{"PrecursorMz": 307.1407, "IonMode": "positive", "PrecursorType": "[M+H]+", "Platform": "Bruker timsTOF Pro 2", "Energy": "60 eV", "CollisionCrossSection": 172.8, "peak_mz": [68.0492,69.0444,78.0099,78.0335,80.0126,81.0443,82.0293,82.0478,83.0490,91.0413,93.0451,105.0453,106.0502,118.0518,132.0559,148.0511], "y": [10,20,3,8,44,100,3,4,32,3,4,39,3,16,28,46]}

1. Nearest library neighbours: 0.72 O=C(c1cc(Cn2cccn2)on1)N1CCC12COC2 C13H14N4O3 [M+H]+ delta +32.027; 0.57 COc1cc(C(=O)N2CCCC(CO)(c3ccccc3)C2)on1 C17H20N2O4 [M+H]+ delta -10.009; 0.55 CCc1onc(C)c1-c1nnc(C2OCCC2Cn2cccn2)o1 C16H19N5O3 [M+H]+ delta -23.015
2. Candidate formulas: C14H18N4O4 (+2.0 ppm), C12H20F2N4OS (+2.7 ppm), C11H22ClF3N2O2 (+4.0 ppm); 28 CHNOPSFCl formulas within 10 ppm
3. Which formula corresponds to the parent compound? C14H18N4O4
4. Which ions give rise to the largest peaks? 148.0511 C7H6N3O+; 81.0443 C4H5N2+; 80.0126 C4H2NO+
5. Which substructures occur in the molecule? amide, methoxy, pyrazole
6. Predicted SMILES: COC1CCOCC1NC(=O)c1cc(Cn2cccn2)on1
